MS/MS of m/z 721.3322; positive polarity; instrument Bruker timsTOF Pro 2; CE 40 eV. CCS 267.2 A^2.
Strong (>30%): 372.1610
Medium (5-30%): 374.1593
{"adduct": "[2M+Na]+", "formula": "C19H27NO3S", "rdbe": "7"}
